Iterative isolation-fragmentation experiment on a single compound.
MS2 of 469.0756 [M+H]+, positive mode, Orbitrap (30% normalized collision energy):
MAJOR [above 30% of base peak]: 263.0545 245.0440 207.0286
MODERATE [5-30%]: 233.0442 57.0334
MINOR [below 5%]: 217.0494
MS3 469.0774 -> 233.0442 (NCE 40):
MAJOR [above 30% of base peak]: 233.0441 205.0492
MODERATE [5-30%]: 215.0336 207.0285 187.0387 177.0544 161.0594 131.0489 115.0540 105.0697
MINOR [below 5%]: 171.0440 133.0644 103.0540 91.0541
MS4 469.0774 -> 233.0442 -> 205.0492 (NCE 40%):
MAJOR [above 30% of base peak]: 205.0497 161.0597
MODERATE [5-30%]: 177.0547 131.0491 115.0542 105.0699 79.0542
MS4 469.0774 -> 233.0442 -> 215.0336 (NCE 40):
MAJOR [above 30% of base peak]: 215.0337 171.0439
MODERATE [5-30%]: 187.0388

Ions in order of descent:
C23H17O11+ -(C11H8O6)-> C12H9O5+ -(CO)-> C11H9O4+
C23H17O11+ -(C11H8O6)-> C12H9O5+ -(H2O)-> C12H7O4+
Q: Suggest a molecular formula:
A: C23H16O11
Q: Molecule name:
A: cromolyn
Q: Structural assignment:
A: O=C(O)c1cc(=O)c2c(OCC(O)COc3cccc4oc(C(=O)O)cc(=O)c34)cccc2o1
